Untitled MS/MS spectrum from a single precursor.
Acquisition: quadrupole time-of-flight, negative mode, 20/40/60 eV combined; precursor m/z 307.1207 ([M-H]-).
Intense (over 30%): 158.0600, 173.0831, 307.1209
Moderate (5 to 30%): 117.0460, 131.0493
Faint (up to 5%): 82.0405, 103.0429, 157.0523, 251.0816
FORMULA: C17H16N4O2
SMILES: Cn1cnc(-c2cccc(NC(=O)Cc3ccc(O)cc3)c2)n1
